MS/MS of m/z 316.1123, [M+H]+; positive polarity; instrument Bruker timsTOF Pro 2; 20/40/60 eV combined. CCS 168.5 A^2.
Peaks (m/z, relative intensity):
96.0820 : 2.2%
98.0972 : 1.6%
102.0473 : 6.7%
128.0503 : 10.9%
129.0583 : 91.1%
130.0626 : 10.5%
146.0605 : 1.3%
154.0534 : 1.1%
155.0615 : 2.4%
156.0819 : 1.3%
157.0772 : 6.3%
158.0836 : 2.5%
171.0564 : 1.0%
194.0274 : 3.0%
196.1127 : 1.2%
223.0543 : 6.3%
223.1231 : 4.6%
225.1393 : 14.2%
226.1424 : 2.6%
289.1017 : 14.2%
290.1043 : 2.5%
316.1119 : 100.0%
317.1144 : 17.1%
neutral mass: 315.1041
formula: C16H17N3O2S
fragments: 289.1017 C15H17N2O2S+; 223.0543 C10H11N2O2S+; 194.0274 C9H8NO2S+; 129.0583 C9H7N+; 128.0503 C9H6N+
smiles: CN(C1(C#N)CCCC1)S(=O)(=O)c1cccc2ncccc12
